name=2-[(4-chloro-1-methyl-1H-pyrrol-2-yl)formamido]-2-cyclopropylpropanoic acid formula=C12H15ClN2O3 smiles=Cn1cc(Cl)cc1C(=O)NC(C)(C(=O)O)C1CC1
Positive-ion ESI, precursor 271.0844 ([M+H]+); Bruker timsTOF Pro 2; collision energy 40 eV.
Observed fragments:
strong (>30%): 142.0061 [C6H5ClNO+]
medium (5-30%): 114.0108 [C5H5ClN+] 87.0004 116.0268 [C5H7ClN+] 78.0344 [C5H4N+]
CCS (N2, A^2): 158.2
